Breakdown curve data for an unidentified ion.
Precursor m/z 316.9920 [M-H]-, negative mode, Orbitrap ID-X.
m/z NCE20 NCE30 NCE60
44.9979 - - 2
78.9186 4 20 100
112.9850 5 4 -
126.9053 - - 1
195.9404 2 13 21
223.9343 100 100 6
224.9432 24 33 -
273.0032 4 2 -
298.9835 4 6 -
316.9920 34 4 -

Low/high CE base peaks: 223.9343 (C8H3BrNO2-) / 78.9186 (Br-).
{"fragments": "224.9432 C8H4BrNO2-, 223.9343 C8H3BrNO2-, 195.9404 C7H3BrNO-, 78.9186 Br-", "formula": "C14H11BrN2O2", "class": "Organoheterocyclic compounds > Indoles and derivatives > Indolines", "smiles": "O=C1Nc2ccc(Br)cc2C1(O)Cc1ccccn1"}
